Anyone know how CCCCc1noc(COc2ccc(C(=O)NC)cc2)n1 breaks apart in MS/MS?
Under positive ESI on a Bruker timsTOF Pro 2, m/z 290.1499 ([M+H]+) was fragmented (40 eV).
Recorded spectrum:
major [30-100%] | 77.039 [C6H5+] 79.055 [C6H7+] 103.018 [C7H3O+] 106.065 [C7H8N+] 107.050 [C7H7O+] 134.060 [C8H8NO+]
moderate [5-30%] | 121.029 [C7H5O2+] 133.029 [C8H5O2+]
